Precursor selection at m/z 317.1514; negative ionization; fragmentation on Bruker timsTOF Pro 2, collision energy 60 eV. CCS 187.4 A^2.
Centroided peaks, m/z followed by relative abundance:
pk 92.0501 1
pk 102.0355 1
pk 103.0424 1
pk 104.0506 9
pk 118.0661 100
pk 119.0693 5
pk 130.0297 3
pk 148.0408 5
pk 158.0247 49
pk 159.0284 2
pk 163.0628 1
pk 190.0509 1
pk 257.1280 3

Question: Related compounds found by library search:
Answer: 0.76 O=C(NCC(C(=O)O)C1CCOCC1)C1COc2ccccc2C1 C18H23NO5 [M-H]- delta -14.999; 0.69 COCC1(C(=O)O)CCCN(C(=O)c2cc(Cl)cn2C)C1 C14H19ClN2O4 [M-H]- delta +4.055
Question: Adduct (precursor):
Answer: [M-H]-
Question: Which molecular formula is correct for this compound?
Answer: C17H22N2O4
Question: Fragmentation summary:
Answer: 158.0247 C9H4NO2-, 130.0297 C8H4NO-, 118.0661 C8H8N-, 104.0506 C7H6N-
Question: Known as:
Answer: methyl 2-[4-(7-oxoazepane-2-amido)phenyl]propanoate
Question: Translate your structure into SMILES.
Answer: COC(=O)C(C)c1ccc(NC(=O)C2CCCCC(=O)N2)cc1
